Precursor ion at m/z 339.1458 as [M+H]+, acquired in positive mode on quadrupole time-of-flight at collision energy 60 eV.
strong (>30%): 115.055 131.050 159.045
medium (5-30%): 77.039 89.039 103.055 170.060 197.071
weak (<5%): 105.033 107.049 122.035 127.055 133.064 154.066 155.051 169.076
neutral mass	338.1379
precursor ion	C18H19N4O3+
fragments	159.045 C10H7O2+; 131.050 C9H7O+; 122.035 C5H4N3O+; 115.055 C9H7+; 107.049 C7H7O+; 103.055 C8H7+; 89.039 C7H5+; 77.039 C6H5+
diagnostic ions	77.039 = phenyl
formula	C18H18N4O3
rdbe	12
groups	amide; benzene ring; pyrazole
smiles	O=C(Cn1cc(NC(=O)C2=Cc3ccccc3OC2)cn1)NC1CC1
name	N-{1-[(cyclopropylcarbamoyl)methyl]-1H-pyrazol-4-yl}-2H-chromene-3-carboxamide
